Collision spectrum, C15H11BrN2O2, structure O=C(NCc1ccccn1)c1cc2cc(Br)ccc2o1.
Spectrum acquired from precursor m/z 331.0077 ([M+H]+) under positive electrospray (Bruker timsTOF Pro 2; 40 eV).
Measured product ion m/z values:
312.9964 5 C15H10BrN2O+
222.9395 47 C9H4BrO2+
166.9495 13 C7H4Br+
135.0558 2 C7H7N2O+
92.0498 100 C6H6N+
65.0388 4
